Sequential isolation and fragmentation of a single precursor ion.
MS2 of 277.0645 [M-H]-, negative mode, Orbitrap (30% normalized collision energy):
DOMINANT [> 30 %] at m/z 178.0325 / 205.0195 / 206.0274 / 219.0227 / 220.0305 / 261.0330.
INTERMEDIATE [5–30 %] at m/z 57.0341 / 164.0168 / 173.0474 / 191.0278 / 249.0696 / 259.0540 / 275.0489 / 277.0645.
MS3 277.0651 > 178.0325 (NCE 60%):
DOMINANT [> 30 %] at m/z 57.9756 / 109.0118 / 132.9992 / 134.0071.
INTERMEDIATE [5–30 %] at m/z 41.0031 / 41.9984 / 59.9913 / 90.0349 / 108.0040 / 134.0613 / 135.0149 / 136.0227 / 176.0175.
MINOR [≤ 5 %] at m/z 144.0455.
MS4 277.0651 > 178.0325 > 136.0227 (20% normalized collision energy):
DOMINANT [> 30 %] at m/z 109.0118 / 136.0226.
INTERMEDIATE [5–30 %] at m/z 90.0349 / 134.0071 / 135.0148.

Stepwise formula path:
C13H13N2O3S- -(C4H5NO2)-> C9H8NOS- -(C2H2O)-> C7H6NS-
FORMULA: C13H14N2O3S
SMILES: CC1(O)CN(C(=O)c2ccc3c(c2)NC(=O)CS3)C1
